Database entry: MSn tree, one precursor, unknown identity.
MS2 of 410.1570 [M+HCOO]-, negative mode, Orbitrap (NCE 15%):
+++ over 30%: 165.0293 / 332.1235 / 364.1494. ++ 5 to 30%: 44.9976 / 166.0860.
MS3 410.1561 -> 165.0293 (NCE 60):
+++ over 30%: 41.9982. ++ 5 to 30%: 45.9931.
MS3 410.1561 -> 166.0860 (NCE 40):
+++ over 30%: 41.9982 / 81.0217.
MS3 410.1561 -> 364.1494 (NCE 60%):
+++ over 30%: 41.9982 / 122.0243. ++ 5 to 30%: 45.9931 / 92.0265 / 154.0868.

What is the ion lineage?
C18H24N3O8- -(C11H19NO5)-> C7H5N2O3-
C18H24N3O8- -(CH2O2)-> C17H22N3O6-
- What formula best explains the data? C17H23N3O6
- Which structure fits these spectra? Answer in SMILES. COC(=O)C(CC(C)C)NC(=O)CCNC(=O)c1ccc([N+](=O)[O-])cc1
